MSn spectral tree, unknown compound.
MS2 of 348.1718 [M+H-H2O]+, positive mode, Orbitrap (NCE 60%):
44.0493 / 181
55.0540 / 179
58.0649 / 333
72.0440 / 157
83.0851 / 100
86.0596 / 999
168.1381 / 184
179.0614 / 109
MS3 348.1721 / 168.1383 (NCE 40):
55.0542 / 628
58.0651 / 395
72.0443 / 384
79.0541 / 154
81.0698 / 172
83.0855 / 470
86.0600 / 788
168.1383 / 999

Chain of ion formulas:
C18H23FN3O3+, minus C8H5FN2O2 gives C10H18NO+
1. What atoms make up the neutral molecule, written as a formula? C18H24FN3O4
2. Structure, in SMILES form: NC(=O)c1cc(NC(=O)N2CCOCC2C2CCCCC2O)ccc1F
